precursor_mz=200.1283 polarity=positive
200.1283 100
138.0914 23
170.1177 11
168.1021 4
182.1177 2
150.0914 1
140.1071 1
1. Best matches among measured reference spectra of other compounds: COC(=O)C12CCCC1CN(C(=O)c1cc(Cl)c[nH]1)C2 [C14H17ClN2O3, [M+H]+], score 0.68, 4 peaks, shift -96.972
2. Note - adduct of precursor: [M+H]+
3. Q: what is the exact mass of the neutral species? 199.1208
4. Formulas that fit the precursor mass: C10H17NO3 (+0.9 ppm)
5. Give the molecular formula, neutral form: C10H17NO3
6. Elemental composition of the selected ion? C10H18NO3+
7. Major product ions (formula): 170.1177 C9H16NO2+, 168.1021 C9H14NO2+, 138.0914 C8H12NO+
8. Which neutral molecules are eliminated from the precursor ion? CH2O (formaldehyde) to 170.1177; CH4O (methanol) to 168.1021
9. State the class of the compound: Quinuclidones
10. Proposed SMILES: COCC1(CO)C(=O)C2CCN1CC2
11. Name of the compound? 2-(Hydroxymethyl)-2-(methoxymethyl)-1-azabicyclo(2.2.2)octan-3-one
12. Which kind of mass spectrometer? Orbitrap ID-X
13. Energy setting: 20% (normalized)
